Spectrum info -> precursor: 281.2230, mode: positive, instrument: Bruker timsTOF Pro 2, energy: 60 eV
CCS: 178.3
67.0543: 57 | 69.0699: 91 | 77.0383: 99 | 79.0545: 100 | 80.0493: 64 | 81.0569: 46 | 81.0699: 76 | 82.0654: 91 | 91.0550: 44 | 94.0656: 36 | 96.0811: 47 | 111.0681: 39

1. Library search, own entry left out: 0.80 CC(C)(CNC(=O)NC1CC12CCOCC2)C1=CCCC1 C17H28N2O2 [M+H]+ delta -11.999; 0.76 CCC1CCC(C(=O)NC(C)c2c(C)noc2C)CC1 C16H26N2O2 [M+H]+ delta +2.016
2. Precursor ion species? [M+H]+
3. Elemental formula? C16H28N2O2
4. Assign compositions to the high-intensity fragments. 96.0811 C6H10N+; 82.0654 C5H8N+; 81.0699 C6H9+; 80.0493 C5H6N+; 79.0545 C6H7+; 77.0383 C6H5+; 69.0699 C5H9+; 67.0543 C5H7+
5. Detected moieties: amide, secondary amine
6. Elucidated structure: O=C(NCCC1CCCCC1)C1NCC12CCOCC2
